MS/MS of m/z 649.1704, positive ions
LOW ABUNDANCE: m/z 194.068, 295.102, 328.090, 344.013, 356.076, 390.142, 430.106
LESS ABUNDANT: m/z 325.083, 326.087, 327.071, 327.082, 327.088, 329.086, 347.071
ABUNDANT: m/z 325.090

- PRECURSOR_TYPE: [2M+H]+
- Predicted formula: C14H17ClN4OS
- MS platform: Bruker timsTOF Pro 2
- Which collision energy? 20 eV
- CCS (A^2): 240.4
